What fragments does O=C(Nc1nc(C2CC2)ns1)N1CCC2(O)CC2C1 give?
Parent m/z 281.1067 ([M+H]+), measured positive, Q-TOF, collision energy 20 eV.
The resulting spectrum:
large (>30%): [142.044 [C5H8N3S+]	281.107 [C12H17N4O2S+]]
medium (5-30%): [114.091 [C6H12NO+]	168.023 [C6H6N3OS+]	197.050 [C7H9N4OS+]]
small (<5%): [98.024]
Collision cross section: 166.4
